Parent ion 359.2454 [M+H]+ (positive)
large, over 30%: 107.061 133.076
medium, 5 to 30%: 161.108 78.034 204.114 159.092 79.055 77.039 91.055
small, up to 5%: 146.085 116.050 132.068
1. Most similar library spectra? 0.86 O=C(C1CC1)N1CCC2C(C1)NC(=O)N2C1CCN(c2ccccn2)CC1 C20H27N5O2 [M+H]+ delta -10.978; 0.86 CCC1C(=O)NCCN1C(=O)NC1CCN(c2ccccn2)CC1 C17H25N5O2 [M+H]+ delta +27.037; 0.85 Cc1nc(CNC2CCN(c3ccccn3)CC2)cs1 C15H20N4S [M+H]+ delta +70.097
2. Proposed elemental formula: C20H30N4O2
3. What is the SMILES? COCC1(C2CCC2)CN(C(=O)NC2CCN(c3ccccn3)CC2)C1
4. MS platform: Bruker timsTOF Pro 2
5. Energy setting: 60 eV
6. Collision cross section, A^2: 192.0
